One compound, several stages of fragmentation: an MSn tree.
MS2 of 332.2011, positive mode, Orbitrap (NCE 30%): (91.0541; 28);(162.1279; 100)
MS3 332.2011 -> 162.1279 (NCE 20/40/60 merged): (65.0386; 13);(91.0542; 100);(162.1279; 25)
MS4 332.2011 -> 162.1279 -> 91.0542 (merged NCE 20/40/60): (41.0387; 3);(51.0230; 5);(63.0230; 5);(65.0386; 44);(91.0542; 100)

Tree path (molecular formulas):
C23H26NO+ -(C12H10O)-> C11H16N+ -(C4H9N)-> C7H7+
- Precursor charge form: [M+H]+
- What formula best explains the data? C23H25NO
- Compound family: Naphthalenes
- 2D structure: c1ccccc1CN(CCC(=O)c1ccc2ccccc2c1)C(C)C
